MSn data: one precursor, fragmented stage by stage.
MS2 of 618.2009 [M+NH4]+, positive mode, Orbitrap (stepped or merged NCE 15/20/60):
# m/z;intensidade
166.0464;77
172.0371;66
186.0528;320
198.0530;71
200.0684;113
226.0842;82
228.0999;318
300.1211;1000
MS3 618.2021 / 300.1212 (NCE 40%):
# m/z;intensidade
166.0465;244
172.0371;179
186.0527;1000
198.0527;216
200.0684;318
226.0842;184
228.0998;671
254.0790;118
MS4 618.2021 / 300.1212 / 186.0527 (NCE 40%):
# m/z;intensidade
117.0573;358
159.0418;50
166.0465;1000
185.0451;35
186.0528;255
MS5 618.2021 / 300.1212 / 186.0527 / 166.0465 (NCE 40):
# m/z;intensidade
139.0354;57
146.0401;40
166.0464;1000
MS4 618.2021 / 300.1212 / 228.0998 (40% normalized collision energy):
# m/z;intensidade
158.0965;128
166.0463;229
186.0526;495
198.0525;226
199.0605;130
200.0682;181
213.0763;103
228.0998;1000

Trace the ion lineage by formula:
C26H29F9N3O4+, minus C11H12F6N2O2 gives C15H17F3NO2+, minus C6H10O2 gives C9H7F3N+, minus FH gives C9H6F2N+
C26H29F9N3O4+, minus C11H12F6N2O2 gives C15H17F3NO2+, minus C3H4O2 gives C12H13F3N+
Q: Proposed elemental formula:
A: C26H25F9N2O4
Q: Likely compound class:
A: Quinolines and derivatives / Hydroquinolines
Q: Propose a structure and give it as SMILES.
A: CCOC(=O)N1c2ccc(C(F)(F)F)cc2C(N(Cc2cc(C(F)(F)F)cc(C(F)(F)F)c2)C(=O)OC)CC1CC
Q: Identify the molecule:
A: Torcetrapib
